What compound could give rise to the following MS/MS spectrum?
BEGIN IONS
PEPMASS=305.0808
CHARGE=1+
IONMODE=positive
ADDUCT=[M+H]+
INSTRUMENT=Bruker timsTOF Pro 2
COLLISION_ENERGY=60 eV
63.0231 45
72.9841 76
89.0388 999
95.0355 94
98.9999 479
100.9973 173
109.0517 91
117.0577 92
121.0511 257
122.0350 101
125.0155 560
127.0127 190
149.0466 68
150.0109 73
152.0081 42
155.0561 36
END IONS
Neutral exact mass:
304.0727
Which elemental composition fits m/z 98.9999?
C5H4Cl+
Which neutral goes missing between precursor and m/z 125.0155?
C7H8N4O2
Which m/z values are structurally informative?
125.0155 = chlorobenzyl
Anyone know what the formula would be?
C14H13ClN4O2
Translate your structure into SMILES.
COCc1cc(Oc2cc(Cl)ccc2C)n2ncnc2n1
What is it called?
7-(5-chloro-2-methylphenoxy)-5-(methoxymethyl)-[1,2,4]triazolo[1,5-a]pyrimidine
